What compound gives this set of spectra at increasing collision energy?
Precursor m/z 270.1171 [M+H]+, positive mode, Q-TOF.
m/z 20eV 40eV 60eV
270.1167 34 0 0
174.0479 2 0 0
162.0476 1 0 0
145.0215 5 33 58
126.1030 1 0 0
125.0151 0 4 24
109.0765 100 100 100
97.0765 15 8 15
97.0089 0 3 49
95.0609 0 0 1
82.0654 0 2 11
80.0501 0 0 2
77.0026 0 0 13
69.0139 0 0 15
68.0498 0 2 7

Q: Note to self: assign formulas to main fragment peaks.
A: 145.0215 C5H3F2N2O+, 125.0151 C5H2FN2O+, 109.0765 C6H9N2+, 97.0765 C5H9N2+
Q: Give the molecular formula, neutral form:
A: C11H13F2N5O
Q: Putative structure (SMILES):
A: Cc1n[nH]c(C)c1CNC(=O)c1cc(C(F)F)[nH]n1
